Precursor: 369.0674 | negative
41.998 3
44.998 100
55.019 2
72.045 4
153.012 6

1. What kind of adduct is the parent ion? [M+HCOO]-
2. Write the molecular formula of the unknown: C15H17ClN2O2S
3. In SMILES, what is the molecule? c1(CNC(=O)NCCC(O)c2cccc(Cl)c2)cccs1
4. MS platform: Orbitrap ID-X
5. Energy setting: 60% (normalized)
